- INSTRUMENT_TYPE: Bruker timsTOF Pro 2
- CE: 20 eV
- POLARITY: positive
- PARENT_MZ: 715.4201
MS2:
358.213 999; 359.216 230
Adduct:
[2M+H]+
Monoisotopic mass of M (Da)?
357.2052
What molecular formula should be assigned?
C20H27N3O3
